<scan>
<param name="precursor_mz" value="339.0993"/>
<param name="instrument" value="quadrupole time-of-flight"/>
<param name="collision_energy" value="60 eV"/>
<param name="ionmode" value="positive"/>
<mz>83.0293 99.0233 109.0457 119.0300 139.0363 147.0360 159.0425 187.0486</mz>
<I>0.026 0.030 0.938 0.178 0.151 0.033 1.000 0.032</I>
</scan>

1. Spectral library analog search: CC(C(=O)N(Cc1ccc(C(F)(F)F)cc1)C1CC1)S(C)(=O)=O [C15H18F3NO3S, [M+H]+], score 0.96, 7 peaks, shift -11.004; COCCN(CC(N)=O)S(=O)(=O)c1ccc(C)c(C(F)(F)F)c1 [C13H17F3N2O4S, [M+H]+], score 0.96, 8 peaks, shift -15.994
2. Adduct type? [M+H]+
3. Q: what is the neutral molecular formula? C13H17F3N2O3S
4. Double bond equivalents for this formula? 5
5. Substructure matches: amide, sulfonamide, benzene ring, trifluoromethyl
6. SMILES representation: CCN(CC(=O)NC)S(=O)(=O)c1ccc(C)c(C(F)(F)F)c1
